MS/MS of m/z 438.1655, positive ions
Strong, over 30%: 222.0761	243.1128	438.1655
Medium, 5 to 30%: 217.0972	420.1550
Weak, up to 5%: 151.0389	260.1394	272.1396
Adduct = [M+H]+
Formula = C23H23N3O6
Precursor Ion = C23H24N3O6+
Fragments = 420.1550 C23H22N3O5+, 272.1396 C15H18N3O2+, 260.1394 C14H18N3O2+, 243.1128 C14H15N2O2+, 222.0761 C11H12NO4+, 217.0972 C12H13N2O2+
Rdbe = 14
Smiles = CCOc1ccc(-c2ccc(=O)n(CCNC(=O)COc3ccc4c(c3)OCO4)n2)cc1
Instrument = Orbitrap ID-X
Collision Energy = 20% (normalized)
